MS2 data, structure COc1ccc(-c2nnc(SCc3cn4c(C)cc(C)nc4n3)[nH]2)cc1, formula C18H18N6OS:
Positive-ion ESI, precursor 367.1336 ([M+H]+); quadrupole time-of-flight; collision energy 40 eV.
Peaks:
(160.087; 100) (161.095; 47) (192.059; 32) (134.072; 6) (148.088; 3)
